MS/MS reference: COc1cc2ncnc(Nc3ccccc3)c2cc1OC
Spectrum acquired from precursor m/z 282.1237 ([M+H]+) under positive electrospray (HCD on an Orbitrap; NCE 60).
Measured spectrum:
'266.0929' '100' (C15H12N3O2+) | '238.0979' '26' (C14H12N3O+) | '208.0873' '7' (C13H10N3+) | '236.0824' '7' (C14H10N3O+) | '237.0901' '6' | '221.0952' '5' | '248.0824' '4' (C15H10N3O+) | '220.0875' '4' (C14H10N3+).
